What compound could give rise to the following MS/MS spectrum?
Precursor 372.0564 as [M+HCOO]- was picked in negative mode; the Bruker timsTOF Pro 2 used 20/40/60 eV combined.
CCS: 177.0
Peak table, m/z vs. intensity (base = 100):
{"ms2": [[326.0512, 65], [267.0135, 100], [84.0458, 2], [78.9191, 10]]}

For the [M+HCOO]- case the neutral comes to 372.0564 - 44.9982 = 327.0582 Da.
The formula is C13H18BrN3O2 (-0.1 ppm, RDBE 6).
Working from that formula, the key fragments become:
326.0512 C13H17BrN3O2-, loss of formic acid from the adduct (CH2O2)
267.0135 C11H12BrN2O-, loss of C3H7NO3
78.9191 Br-, loss of C14H19N3O4; bromide
Interpreted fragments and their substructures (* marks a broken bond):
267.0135 *C1(O)CCCN(c2ncc(Br)cc2C)C1
Spectrum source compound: Cc1cc(Br)cnc1N1CCCC(O)(CC(N)=O)C1, C13H18BrN3O2.
